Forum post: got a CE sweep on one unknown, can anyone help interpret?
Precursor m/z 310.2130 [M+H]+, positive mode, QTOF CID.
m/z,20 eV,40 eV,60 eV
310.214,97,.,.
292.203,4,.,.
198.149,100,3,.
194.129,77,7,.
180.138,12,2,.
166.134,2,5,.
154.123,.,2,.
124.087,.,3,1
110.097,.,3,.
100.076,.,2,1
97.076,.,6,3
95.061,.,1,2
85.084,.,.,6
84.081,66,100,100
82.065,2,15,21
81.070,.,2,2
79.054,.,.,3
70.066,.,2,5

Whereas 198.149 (C11H20NO2+) is the most intense fragment under gentle conditions, 84.081 (C5H10N+) prevails under harsh ones.
{"fragments": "198.149 C11H20NO2+, 194.129 C10H16N3O+, 180.138 C11H18NO+, 84.081 C5H10N+, 82.065 C5H8N+", "formula": "C16H27N3O3", "smiles": "CCCc1noc(CN2CCCC2C2COCCC2(C)O)n1"}
